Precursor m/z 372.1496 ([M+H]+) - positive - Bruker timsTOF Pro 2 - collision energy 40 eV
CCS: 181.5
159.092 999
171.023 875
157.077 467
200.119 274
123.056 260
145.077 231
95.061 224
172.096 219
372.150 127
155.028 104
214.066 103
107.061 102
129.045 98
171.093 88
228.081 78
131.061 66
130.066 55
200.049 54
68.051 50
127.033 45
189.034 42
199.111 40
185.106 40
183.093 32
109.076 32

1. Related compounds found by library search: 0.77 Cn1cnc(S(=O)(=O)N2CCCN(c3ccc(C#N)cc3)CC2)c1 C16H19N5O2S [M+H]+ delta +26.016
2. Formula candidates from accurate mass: C15H22FN5O3S (-1.1 ppm), C18H21N5O2S (+2.0 ppm), C15H20ClF2N7 (-3.6 ppm), C22H23ClFNO (-7.8 ppm); 82 CHNOPSFCl formulas within 10 ppm
3. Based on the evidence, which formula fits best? C18H21N5O2S
4. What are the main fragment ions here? 200.119 C12H14N3+; 159.092 C10H11N2+; 157.077 C10H9N2+; 145.077 C9H9N2+; 95.061 C5H7N2+
5. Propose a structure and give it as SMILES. N#Cc1ccccc1N1CCCN(S(=O)(=O)c2cnc3n2CCC3)CC1
